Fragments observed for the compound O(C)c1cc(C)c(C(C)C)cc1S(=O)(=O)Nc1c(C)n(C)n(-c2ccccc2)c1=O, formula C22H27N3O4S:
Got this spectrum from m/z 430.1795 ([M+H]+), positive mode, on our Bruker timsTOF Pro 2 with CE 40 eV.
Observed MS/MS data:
203.106	100
83.061	96
202.099	82
84.068	76
109.040	3
148.099	3
